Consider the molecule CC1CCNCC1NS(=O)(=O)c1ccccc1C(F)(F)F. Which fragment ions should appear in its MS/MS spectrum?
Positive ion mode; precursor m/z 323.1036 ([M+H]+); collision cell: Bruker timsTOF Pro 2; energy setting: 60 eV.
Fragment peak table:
strong (>30%): 69.070 98.097
medium (5-30%): 68.050 69.058 70.066 79.054 81.070 82.065 83.073 145.026
weak (<5%): 96.083
CCS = 164.1
